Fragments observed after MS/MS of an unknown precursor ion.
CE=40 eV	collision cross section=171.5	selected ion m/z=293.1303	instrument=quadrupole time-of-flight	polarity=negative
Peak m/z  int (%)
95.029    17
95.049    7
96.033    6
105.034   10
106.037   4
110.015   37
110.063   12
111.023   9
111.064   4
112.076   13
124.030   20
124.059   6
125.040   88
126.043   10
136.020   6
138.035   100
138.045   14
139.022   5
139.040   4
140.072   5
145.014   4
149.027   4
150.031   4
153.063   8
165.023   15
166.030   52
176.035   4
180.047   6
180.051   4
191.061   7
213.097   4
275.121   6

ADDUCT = [M-H]-
FRAGMENTS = 165.023 C8H4FNO2-; 138.035 C10H4N-; 112.076 C6H10NO-; 105.034 C7H5O-; 95.029 C6H4F-
FORMULA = C15H19FN2O3
GROUPS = amide, lactam, methoxy, benzene ring, aryl fluoride
SMILES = O=C(NCc1cc(F)cc(OC)c1)C1CC(C)CC(=O)N1
NAME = (2S,4S)-N-[(3-fluoro-5-methoxyphenyl)methyl]-4-methyl-6-oxopiperidine-2-carboxamide
